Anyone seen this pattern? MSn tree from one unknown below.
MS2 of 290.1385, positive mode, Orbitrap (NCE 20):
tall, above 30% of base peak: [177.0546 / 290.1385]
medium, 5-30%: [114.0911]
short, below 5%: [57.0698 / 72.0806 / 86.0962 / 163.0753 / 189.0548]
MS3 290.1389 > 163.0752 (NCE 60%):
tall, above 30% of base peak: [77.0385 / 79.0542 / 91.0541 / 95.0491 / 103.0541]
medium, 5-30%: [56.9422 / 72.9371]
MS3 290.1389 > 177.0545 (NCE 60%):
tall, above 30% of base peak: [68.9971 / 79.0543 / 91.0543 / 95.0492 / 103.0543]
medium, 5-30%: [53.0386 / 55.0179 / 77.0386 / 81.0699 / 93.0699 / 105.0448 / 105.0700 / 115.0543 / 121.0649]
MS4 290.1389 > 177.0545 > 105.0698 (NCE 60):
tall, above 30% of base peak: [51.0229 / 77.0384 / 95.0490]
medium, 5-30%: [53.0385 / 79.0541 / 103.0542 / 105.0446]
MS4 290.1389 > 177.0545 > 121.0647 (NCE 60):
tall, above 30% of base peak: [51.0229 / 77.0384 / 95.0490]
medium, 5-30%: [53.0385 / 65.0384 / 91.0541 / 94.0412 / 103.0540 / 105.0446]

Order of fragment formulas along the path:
C16H20NO4+ -(C6H9NO2)-> C10H11O2+
C16H20NO4+ -(C6H11NO)-> C10H9O3+ -(C2O2)-> C8H9O+
How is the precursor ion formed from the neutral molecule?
[M+H]+
Which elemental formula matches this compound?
C16H19NO4
SMILES:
Cc1cc(=O)oc2cc(OCC(=O)NCC(C)C)ccc12
